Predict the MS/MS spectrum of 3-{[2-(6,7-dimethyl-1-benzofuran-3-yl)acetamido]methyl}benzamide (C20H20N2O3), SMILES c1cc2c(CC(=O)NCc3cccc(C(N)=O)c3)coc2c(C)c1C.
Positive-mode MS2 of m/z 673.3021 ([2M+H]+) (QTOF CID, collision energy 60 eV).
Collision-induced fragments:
134.058,135 <C8H8NO+>;159.078,46;261.094,45;274.125,54 <C19H16NO+>;277.125,77 <C19H17O2+>;292.132,55 <C19H18NO2+>;302.116,52 <C20H16NO2+>;320.128,999 <C20H18NO3+>
